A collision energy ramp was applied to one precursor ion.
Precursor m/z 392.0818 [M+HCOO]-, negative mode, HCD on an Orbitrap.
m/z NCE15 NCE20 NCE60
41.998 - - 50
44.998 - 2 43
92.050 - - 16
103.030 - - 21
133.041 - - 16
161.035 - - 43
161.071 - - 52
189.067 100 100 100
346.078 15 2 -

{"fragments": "346.078 C17H14ClFN3O2-; 189.067 C10H9N2O2-; 133.041 C7H5N2O-; 103.030 C6H3N2-; 92.050 C6H6N-; 41.998 CNO-", "formula": "C17H15ClFN3O2", "name": "EiM08-09420", "smiles": "O=C(NCc1cccnc1)C1CC(=O)N(c2ccc(Cl)c(F)c2)C1"}
